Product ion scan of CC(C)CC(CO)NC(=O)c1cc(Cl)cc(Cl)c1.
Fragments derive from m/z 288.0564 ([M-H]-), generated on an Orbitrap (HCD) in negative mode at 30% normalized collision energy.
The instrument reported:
Peak m/z,abundance
41.998,100
142.087,54
144.961,44
187.967,2
258.046,2
270.046,3
286.041,4
288.056,38
